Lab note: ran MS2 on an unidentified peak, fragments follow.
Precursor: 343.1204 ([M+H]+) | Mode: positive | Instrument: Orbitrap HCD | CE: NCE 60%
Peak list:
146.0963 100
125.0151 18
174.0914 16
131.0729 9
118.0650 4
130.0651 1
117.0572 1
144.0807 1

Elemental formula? C19H19ClN2O2. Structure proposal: CC1(C)C(=O)N(CC(=O)NCc2ccccc2Cl)c2ccccc21. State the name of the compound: N-[(2-CHLOROPHENYL)METHYL]-2-(3,3-DIMETHYL-2-OXO-2,3-DIHYDRO-1H-INDOL-1-YL)ACETAMIDE.
